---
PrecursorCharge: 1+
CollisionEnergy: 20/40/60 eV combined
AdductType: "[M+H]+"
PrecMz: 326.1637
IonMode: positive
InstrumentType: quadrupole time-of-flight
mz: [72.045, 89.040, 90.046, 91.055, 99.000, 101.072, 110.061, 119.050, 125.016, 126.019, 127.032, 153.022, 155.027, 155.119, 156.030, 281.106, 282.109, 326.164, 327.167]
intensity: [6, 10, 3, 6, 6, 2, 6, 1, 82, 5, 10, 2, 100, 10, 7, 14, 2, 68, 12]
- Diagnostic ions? 125.016 = chlorobenzyl, 91.055 = benzyl/tropylium
- What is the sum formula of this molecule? C16H24ClN3O2
- Total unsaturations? 6
- SMILES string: COc1cccc(Cl)c1CNC1CCN(C(=O)N(C)C)CC1
